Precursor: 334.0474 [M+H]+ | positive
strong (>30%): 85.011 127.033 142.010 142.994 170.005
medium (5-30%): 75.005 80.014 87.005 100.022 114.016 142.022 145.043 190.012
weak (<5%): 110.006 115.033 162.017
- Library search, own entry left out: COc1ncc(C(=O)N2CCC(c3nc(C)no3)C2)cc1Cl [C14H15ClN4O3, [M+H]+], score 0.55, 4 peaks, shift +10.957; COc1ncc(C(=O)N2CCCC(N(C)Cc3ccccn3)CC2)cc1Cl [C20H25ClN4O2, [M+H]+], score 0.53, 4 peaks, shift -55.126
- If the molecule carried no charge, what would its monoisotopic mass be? 333.0395
- Predicted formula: C12H10F3N3O3S
- Assign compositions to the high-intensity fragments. 190.012 C7H3F3NO2+; 170.005 C7H2F2NO2+; 162.017 C6H3F3NO+; 145.043 C5H9N2OS+; 142.010 C6H2F2NO+; 127.033 C5H7N2S+; 115.033 C4H7N2S+; 100.022 C4H6NS+
- Which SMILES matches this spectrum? O=C(Nc1nc(CCO)cs1)c1c[nH]c(=O)c(C(F)(F)F)c1
- Instrument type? Bruker timsTOF Pro 2
- Which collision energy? 60 eV
- Collision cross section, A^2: 174.3
